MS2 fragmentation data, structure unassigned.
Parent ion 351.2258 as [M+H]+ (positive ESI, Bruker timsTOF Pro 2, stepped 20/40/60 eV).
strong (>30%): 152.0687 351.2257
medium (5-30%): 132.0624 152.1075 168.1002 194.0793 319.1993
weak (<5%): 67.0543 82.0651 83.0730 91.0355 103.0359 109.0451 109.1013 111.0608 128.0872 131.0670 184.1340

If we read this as [M+H]+, the neutral should be 351.2258 - 1.0073 = 350.2185 Da.
Candidates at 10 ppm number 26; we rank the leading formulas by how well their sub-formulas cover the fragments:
C17H29F3N2O2 +1.2 ppm, 99%
C15H26N8O2 +1.9 ppm, 87%
C13H25F3N8 +8.8 ppm, 82%
C14H30N4O6 +5.7 ppm, 74%
The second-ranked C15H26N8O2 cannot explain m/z 111.0608, whereas C17H29F3N2O2 assigns it as C7H8F+.
C17H29F3N2O2 (+1.2 ppm, RDBE 3) gives the best fit to the product ions.
Product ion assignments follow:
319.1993 C16H26F3N2O+, loss of methanol (CH4O)
168.1002 C7H13F3N+, loss of C10H17NO2
152.1075 C9H14NO+, loss of C8H16F3NO
152.0687 C6H9F3N+, loss of C11H21NO2
132.0624 C6H8F2N+, loss of C11H22FNO2
Answer: N-{[1-(2-methoxyethyl)cyclopentyl]methyl}-2,2-dimethyl-3-(trifluoromethyl)pyrrolidine-1-carboxamide; C17H29F3N2O2; COCCC1(CNC(=O)N2CCC(C(F)(F)F)C2(C)C)CCCC1
